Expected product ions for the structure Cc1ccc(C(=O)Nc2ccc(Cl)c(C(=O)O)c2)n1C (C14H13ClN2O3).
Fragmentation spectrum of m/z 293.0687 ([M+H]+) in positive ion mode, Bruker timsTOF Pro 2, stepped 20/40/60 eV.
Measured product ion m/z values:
Mz = [80.0500, 81.0577, 94.0657, 96.0812, 122.0604, 170.0004, 275.0587, 293.0695];
rel_int = [11, 15, 11, 81, 100, 4, 7, 6];
